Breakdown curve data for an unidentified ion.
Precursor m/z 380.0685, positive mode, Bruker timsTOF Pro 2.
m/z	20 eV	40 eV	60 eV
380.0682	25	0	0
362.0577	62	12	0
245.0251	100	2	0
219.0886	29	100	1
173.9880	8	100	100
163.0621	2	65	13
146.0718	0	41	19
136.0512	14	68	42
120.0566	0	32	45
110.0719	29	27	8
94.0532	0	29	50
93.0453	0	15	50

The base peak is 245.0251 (C10H11Cl2N2O+) when the collision energy is low and 173.9880 (C7H6Cl2N+) when it is high.
{"adduct": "[M+H]+", "formula": "C16H15Cl2N5O2", "smiles": "O=C(NCc1ccncn1)NC1CCN(c2ccc(Cl)cc2Cl)C1=O", "name": "3-[1-(2,4-dichlorophenyl)-2-oxopyrrolidin-3-yl]-1-[(pyrimidin-4-yl)methyl]urea"}
